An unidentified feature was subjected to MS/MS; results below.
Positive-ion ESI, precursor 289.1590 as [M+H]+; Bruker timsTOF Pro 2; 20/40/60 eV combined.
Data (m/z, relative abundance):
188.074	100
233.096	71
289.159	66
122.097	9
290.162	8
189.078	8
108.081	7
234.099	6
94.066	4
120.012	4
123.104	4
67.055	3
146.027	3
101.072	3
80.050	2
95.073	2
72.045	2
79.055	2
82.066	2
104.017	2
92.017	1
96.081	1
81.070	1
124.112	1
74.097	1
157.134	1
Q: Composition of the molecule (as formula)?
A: C13H24N2O3S
Q: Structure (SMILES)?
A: C(=O)(CN1CCS(=O)(=O)CC1C1CC1)NC(C)(C)C
Q: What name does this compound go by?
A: N-tert-butyl-2-(3-cyclopropyl-1,1-dioxo-1lambda6-thiomorpholin-4-yl)acetamide
